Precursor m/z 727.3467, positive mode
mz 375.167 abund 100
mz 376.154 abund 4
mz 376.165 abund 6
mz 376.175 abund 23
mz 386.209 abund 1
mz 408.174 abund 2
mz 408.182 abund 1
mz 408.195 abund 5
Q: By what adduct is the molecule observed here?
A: [2M+Na]+
Q: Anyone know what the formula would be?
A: C21H24N2O3
Q: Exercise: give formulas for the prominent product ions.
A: 375.167 C21H24N2NaO3+
Q: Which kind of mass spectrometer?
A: Bruker timsTOF Pro 2
Q: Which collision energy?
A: stepped 20/40/60 eV
Q: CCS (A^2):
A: 256.5
